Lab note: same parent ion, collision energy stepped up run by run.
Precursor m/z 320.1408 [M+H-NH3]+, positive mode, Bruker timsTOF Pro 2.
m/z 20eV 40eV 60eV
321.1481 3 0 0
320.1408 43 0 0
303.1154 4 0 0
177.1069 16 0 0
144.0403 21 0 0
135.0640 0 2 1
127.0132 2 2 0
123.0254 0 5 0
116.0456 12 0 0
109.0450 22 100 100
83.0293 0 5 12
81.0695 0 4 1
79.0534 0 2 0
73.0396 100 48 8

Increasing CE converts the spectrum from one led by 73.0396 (C2H5N2O+) to one led by 109.0450 (C7H6F+).
1. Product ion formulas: 177.1069 C12H14F+; 144.0403 C4H6N3O3+; 116.0456 C3H6N3O2+; 109.0450 C7H6F+; 73.0396 C2H5N2O+
2. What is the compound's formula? C16H21FN4O3
3. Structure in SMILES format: NC(=O)C(NC(=O)NCC1(c2ccc(F)cc2)CCCC1)C(N)=O
